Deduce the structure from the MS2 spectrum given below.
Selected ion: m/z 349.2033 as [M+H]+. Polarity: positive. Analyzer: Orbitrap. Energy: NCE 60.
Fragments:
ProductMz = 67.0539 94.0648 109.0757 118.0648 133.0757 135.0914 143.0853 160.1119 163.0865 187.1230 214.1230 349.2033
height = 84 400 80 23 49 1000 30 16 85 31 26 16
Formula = C21H24N4O
Smiles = Cc1nc2c([nH]1)CC(C(=O)N1CCC(C#N)(c3ccccc3)CC1)CC2
